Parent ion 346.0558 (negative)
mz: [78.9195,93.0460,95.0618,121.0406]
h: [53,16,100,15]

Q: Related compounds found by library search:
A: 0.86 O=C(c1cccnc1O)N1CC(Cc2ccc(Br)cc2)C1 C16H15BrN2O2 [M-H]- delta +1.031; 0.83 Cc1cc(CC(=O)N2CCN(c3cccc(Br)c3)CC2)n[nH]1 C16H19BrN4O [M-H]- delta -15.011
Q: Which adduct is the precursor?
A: [M-H]-
Q: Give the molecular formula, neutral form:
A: C16H18BrN3O
Q: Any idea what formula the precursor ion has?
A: C16H17BrN3O-
Q: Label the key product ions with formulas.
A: 121.0406 C6H5N2O-; 95.0618 C5H7N2-; 93.0460 C5H5N2-; 78.9195 Br-
Q: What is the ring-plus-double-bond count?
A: 9
Q: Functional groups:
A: amide, benzene ring, pyrazole, aryl bromide
Q: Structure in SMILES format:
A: Cc1cc(CC(=O)NC2(c3ccc(Br)cc3)CCC2)n[nH]1
Q: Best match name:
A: N-[1-(4-bromophenyl)cyclobutyl]-2-(5-methyl-1H-pyrazol-3-yl)acetamide
Q: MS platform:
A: Bruker timsTOF Pro 2
Q: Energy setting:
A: 60 eV
Q: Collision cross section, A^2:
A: 178.6
